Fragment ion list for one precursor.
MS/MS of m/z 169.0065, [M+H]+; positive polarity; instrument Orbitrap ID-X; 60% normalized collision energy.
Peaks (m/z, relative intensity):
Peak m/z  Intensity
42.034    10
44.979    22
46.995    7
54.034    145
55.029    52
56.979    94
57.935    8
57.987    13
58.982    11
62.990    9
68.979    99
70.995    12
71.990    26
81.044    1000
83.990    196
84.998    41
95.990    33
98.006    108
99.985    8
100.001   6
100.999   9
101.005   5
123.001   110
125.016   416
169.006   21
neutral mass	167.9993
precursor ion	C6H5N2O2S+
fragments	125.016 C5H5N2S+; 123.001 C5H3N2S+
neutral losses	CO2 (carbon dioxide) to 125.016, CH2O2 (formic acid (or H2O + CO)) to 123.001
formula	C6H4N2O2S
rdbe	6
groups	carboxylic acid, imidazole, thiazole
name	IMIDAZO[2,1-B]THIAZOLE-2-CARBOXYLIC ACID
smiles	O=C(O)c1cn2ccnc2s1
